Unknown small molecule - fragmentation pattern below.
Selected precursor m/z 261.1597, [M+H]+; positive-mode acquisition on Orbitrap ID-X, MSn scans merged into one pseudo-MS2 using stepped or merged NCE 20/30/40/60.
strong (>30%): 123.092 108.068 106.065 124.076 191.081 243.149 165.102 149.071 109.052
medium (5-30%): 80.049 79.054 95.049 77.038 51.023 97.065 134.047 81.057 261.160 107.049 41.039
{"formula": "C15H20N2O2", "smiles": "CC1(C)CC1C(=O)Nc1cccc(NC(C)=O)c1C"}
